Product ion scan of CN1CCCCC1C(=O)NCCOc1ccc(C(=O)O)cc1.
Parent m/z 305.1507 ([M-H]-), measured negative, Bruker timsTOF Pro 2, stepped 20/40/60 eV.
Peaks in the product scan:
Tall (above 30% of base peak): 93.0351 [C6H5O-] 137.0243 [C7H5O3-] 305.1512 [C16H21N2O4-]. Medium (5-30%): 92.0273 [C6H4O-].
Ion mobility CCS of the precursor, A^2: 172.3
